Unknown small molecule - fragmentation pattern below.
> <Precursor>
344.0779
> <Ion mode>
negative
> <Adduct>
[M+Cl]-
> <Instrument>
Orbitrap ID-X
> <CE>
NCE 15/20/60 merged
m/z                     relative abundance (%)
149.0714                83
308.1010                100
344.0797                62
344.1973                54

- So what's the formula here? C15H14F3N3O
- Structure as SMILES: O=C(CNc1ccc(C(F)(F)F)cn1)NCc1ccccc1
